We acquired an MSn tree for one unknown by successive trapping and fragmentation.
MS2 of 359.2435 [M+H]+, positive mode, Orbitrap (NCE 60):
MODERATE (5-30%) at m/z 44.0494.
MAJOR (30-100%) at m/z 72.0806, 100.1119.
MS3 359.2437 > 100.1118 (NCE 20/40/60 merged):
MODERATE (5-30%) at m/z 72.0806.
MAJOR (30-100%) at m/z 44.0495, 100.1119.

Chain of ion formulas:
C20H31N4O2+ -(C14H17N3O2)-> C6H14N+
Question: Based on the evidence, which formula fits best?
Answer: C20H30N4O2
Question: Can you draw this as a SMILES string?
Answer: CCCCc1nc2cc(C=CC(=O)NO)ccc2n1CCN(CC)CC
Question: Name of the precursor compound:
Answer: Pracinostat
